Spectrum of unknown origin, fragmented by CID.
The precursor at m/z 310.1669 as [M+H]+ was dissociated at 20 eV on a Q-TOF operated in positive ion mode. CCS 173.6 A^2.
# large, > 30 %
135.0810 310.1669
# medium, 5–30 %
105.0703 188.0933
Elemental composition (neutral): C17H19N5O. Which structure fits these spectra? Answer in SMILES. COc1c(C)cccc1CNc1ncnc2c1ncn2C1CC1.
